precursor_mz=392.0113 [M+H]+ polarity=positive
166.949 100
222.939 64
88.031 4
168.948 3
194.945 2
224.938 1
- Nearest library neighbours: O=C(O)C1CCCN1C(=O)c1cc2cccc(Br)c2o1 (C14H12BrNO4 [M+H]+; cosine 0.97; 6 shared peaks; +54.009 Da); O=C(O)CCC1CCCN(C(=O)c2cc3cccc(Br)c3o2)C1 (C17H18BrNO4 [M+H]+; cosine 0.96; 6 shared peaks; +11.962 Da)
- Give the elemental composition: C15H13BrF3NO3
- Annotate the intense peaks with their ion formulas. 222.939 C9H4BrO2+; 166.949 C7H4Br+; 88.031 C4H5FO+
- Ring/double-bond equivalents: 8
- Which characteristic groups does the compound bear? amide; alcohol; benzene ring; pyrrolidine; furan; trifluoromethyl; aryl bromide
- Structure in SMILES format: O=C(c1cc2cc(Br)ccc2o1)N1CCCC1C(O)C(F)(F)F
- Which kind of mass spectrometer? Bruker timsTOF Pro 2
- Which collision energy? 60 eV
- CCS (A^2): 175.7
